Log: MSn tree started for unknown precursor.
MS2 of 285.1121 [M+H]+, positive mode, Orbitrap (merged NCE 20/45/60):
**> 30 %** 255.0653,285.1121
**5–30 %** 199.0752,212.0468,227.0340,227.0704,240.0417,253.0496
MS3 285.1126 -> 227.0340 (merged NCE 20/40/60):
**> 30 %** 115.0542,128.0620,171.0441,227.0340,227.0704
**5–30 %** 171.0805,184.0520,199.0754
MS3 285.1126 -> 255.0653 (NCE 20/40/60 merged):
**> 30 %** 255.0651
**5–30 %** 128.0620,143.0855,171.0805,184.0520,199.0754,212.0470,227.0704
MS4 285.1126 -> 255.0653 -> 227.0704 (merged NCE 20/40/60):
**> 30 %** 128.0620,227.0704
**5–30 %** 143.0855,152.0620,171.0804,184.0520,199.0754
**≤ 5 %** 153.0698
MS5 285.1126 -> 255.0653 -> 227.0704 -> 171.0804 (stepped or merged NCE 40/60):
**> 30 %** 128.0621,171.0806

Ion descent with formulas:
C17H17O4+ -(C4H10)-> C13H7O4+
C17H17O4+ -(C2H6)-> C15H11O4+ -(CO)-> C14H11O3+ -(C2O2)-> C12H11O+
State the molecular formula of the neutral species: C17H16O4
What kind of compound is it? Phenylpropanoids and polyketides > Coumarins and derivatives > Furanocoumarins
Write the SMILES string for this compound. C(C)(C)(C=C)c1c2occc2c(OC)c2ccc(=O)oc12
Compound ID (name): Furopinnarin
